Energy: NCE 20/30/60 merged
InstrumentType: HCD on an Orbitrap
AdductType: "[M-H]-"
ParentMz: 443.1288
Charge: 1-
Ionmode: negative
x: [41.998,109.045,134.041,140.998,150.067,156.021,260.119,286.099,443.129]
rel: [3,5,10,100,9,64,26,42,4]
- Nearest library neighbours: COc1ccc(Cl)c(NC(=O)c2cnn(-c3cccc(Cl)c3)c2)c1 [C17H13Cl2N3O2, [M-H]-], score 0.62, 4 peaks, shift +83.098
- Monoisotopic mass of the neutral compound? 444.1364
- Possible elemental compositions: C22H22ClFN4O3 (-0.8 ppm), C16H25N6O5PS (+3.6 ppm), C21H27Cl2FN2O3 (-5.0 ppm); 139 CHNOPSFCl formulas within 5 ppm
- What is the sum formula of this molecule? C22H22ClFN4O3
- Peak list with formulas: 150.067 C7H8N3O-, 109.045 C7H6F-
- Single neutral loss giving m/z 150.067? C15H13ClFNO2
- Sum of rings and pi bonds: 13
- What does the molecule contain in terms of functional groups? methoxy; urea; benzene ring; piperidine; aryl fluoride; aryl chloride
- Assigned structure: o1c(Cc2ccc(F)cc2)nnc1C1CCCN(C(=O)Nc2cc(Cl)ccc2OC)C1
